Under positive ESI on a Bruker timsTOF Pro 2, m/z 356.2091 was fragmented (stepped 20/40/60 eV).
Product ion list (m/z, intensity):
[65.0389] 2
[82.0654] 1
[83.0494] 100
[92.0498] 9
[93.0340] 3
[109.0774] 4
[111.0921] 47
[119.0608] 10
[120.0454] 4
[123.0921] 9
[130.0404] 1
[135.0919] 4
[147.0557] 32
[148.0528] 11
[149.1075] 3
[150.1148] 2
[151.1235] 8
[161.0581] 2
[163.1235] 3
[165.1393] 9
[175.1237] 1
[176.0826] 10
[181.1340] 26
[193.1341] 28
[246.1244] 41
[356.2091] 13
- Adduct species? [M+H]+
- What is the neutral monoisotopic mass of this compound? 355.2008
- Which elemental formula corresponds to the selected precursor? C19H26N5O2+
- What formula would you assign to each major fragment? 246.1244 C13H16N3O2+, 111.0921 C6H11N2+, 83.0494 C5H7O+
- Composition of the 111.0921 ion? C6H11N2+
- Going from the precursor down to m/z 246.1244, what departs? C6H10N2
- Which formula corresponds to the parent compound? C19H25N5O2
- What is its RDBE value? 10
- Which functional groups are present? amide, pyrazole, pyrimidine
- So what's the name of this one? 4-cyclopropyl-N-{[(2S,3R)-2-(1,3,5-trimethyl-1H-pyrazol-4-yl)oxolan-3-yl]methyl}pyrimidine-5-carboxamide
- In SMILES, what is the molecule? n1(C)nc(C)c(C2OCCC2CNC(=O)c2cncnc2C2CC2)c1C
